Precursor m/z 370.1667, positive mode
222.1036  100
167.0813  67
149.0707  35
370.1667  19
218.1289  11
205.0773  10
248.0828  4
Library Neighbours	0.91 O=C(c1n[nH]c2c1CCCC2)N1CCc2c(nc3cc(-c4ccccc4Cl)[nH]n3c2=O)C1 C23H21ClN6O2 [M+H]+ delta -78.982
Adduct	[M+H]+
Neutral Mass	369.1601
Candidate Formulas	C19H20FN5O2 (-1.8 ppm), C10H22F2N9O2P (-2.1 ppm), C22H27NS2 (+2.5 ppm), C20H24N3O2P (-3.2 ppm), C13H25ClFN5O4 (+4.1 ppm); 33 CHNOPSFCl formulas within 5 ppm
Formula	C19H20FN5O2
Precursor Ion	C19H21FN5O2+
Fragments	248.0828 C12H11FN3O2+; 222.1036 C11H13FN3O+; 218.1289 C12H16N3O+; 205.0773 C11H10FN2O+; 149.0707 C8H9N2O+
Groups	amide, benzene ring, pyrrolidine, pyrazole, aryl fluoride
Smiles	O=C(c1n[nH]c2c1CCCC2)N1CCC(Nc2nc3c(F)cccc3o2)C1
Instrument	Orbitrap ID-X
Collision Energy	NCE 30
